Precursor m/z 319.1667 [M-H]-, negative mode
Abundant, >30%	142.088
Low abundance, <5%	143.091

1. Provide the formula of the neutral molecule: C17H24N2O4
2. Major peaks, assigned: 142.088 C7H12NO2-
3. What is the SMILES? CCOc1ccccc1CNC(=O)N1CCC(C)C(C(=O)O)C1
4. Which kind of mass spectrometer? Bruker timsTOF Pro 2
5. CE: stepped 20/40/60 eV
6. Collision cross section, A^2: 175.9
